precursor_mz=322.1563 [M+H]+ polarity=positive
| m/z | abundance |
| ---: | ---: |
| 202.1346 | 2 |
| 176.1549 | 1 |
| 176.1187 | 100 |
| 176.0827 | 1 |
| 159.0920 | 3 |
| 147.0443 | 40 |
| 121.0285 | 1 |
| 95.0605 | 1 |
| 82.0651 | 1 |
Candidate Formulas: C9H20FN9OS (-1.7 ppm), C12H24F4NO2P (+2.9 ppm), C19H19N3O2 (+4.0 ppm); 18 CHNOPSFCl formulas within 5 ppm
Formula: C19H19N3O2
Precursor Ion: C19H20N3O2+
Fragments: 176.1187 C10H14N3+; 147.0443 C9H7O2+
Rdbe: 12
Class: Diazinanes / Piperazines
Groups: ketone; phenol; benzene ring; pyridine; piperazine; pyrrolidine
Smiles: O=C(C=CN1CC2CC1CN2c1ccccn1)c1ccccc1O
Instrument: Orbitrap ID-X
Collision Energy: NCE 20
